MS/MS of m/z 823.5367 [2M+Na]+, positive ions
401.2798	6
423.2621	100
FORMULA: C24H36N2O3
INSTRUMENT: Bruker timsTOF Pro 2
COLLISION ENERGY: 40 eV
CCS: 285.4
